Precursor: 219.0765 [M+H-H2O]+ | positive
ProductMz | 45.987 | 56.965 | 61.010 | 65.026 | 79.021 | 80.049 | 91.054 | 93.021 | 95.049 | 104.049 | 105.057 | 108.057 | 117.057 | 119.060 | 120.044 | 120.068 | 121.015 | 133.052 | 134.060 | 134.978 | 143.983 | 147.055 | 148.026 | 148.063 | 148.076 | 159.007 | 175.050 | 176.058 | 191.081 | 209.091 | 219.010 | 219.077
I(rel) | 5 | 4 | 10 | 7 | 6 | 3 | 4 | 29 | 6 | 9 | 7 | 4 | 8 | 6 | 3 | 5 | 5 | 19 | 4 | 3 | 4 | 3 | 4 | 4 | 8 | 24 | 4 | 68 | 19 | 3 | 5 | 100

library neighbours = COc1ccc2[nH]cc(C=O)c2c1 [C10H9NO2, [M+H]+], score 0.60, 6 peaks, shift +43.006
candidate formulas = C11H12N2O4 (+0.3 ppm), C6H13ClN6O2 (+4.0 ppm), C8H13FN2O5 (-4.5 ppm); 5 CHNOPSFCl formulas within 5 ppm
formula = C11H12N2O4
neutral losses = CO (carbon monoxide) to 191.081
rdbe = 7
smiles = O=C1NCCN1c1cc(C(=O)O)ccc1OC
instrument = Orbitrap ID-X, MSn scans merged into one pseudo-MS2
collision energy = merged NCE 20/30/40/60
